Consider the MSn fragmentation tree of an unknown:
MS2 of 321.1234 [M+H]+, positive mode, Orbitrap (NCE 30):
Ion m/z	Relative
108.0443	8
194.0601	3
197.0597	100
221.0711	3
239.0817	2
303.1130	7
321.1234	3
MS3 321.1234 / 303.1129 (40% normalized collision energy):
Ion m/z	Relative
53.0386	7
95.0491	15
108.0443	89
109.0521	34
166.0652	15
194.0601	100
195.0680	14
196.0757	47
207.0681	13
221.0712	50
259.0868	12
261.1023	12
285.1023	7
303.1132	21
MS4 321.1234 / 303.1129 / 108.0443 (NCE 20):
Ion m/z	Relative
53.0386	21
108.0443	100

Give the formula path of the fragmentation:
C19H17N2O3+, minus H2O gives C19H15N2O2+, minus C13H9NO gives C6H6NO+
formula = C19H16N2O3
smiles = Cc1ccc(C=NNC(=O)c2ccccc2Oc2ccccc2)o1
